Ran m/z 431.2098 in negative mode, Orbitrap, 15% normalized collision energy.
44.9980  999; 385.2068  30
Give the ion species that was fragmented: [M+HCOO]-
Monoisotopic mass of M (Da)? 386.2118
Formula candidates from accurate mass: C21H27FN4O2 (-0.5 ppm), C18H36F2O2S2 (-2.3 ppm), C24H26N4O (+2.4 ppm), C20H34O5S (-2.8 ppm); 32 CHNOPSFCl formulas within 5 ppm
Molecular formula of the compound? C21H27FN4O2
SMILES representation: N#Cc1cnc(N2CCC(C3(NC(=O)CCC4CCCO4)CC3)CC2)c(F)c1
